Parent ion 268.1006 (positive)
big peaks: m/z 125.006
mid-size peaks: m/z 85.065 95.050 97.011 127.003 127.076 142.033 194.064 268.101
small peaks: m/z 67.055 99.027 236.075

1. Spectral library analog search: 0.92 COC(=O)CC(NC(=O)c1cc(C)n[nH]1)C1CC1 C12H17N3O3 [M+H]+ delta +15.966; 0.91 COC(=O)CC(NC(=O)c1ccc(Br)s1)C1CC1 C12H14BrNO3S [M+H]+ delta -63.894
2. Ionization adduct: [M+H]+
3. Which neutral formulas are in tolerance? C13H17NO3S (+1.5 ppm), C11H19F2NS2 (+2.3 ppm), C14H10FN5 (+4.9 ppm), C12H20Cl2FN (-8.8 ppm); 17 CHNOPSFCl formulas within 10 ppm
4. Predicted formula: C13H17NO3S
5. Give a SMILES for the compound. COC(=O)CC(NC(=O)c1sccc1C)C1CC1
6. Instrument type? Bruker timsTOF Pro 2
7. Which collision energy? stepped 20/40/60 eV
8. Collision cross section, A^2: 157.1
